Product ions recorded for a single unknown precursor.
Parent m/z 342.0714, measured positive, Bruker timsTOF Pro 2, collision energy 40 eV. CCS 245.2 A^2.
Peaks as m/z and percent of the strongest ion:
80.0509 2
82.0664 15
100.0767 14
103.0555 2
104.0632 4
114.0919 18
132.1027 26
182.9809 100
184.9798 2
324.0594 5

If [M+H]+ is correct, the neutral compound is 342.0714 - 1.0073 = 341.0641 Da.
Allowing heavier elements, C15H20BrNO3 fits at +4.3 ppm (RDBE 6).
Formulas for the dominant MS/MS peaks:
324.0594 C15H19BrNO2+, loss of water (H2O)
182.9809 C8H8Br+, loss of C7H13NO3
132.1027 C6H14NO2+, loss of C9H7BrO
114.0919 C6H12NO+, loss of C9H9BrO2
104.0632 C8H8+, loss of C7H13BrNO3
100.0767 C5H10NO+, loss of C10H11BrO2
82.0664 C5H8N+, loss of C10H13BrO3
Assign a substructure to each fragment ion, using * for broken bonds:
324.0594 *CC1CC(OC)CN1C(=O)Cc1ccc(Br)cc1C
182.9809 *Cc1ccc(Br)cc1C
132.1027 *N1CC(OC)CC1CO
114.0919 *CC1CC(OC)CN1*
Structure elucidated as c1cc(CC(=O)N2CC(OC)CC2CO)c(C)cc1Br; its formula is C15H20BrNO3.
